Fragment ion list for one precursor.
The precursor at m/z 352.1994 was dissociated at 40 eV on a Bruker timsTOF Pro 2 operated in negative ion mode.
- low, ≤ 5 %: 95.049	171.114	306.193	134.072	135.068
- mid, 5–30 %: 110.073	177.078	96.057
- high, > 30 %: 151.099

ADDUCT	[M+HCOO]-
NEUTRAL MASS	307.2008
FORMULA	C15H25N5O2
RDBE	6
GROUPS	urea
NAME	1-{2-methyl-5H,6H,7H,8H-[1,2,4]triazolo[1,5-a]pyridin-6-yl}-3-(3-propyloxolan-3-yl)urea
SMILES	CCCC1(NC(=O)NC2CCc3nc(C)nn3C2)CCOC1
